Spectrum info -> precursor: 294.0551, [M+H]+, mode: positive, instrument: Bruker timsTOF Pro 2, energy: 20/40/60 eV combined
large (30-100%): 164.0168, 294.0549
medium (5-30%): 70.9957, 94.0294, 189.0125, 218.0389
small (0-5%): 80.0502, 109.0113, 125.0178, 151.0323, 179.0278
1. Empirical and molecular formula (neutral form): C12H11N3O4S
2. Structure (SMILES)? c1cocc1-c1nc(Cn2nc(COC)oc2=O)cs1
3. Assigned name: 3-{[2-(furan-3-yl)-1,3-thiazol-4-yl]methyl}-5-(methoxymethyl)-2,3-dihydro-1,3,4-oxadiazol-2-one
